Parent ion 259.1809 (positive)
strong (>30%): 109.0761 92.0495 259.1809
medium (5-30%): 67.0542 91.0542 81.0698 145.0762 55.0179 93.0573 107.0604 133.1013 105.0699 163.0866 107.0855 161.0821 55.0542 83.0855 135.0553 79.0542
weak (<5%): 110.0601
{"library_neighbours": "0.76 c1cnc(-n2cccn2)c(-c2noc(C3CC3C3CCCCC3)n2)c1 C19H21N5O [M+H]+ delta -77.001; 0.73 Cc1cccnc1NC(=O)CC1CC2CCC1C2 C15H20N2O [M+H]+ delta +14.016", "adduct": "[M+H]+", "neutral_mass": "258.1732", "candidate_formulas": "C16H22N2O (+1.6 ppm), C6H20F2N8O (+3.1 ppm), C14H27O2P (-4.8 ppm); 4 CHNOPSFCl formulas within 5 ppm", "formula": "C16H22N2O", "rdbe": "7", "smiles": "O=C(NCc1cccnc1)C1CC1C1CCCCC1", "instrument": "Orbitrap ID-X", "collision_energy": "45% (normalized)"}
